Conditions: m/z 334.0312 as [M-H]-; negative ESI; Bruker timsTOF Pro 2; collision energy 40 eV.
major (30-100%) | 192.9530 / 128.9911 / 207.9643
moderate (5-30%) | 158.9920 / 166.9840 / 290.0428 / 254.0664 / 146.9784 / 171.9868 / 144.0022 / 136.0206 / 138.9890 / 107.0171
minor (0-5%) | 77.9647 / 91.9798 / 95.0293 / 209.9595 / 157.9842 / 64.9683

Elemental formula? C13H15ClFNO4S. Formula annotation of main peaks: 207.9643 C6H4ClFNO2S-; 192.9530 C6H3ClFO2S-; 128.9911 C6H3ClF-. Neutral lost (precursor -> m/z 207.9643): C7H10O2. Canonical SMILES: c1(F)ccc(S(=O)(=O)N2CCC(C(=O)O)C2CC)c(Cl)c1. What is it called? 1-(2-chloro-4-fluorobenzenesulfonyl)-2-ethylpyrrolidine-3-carboxylic acid.
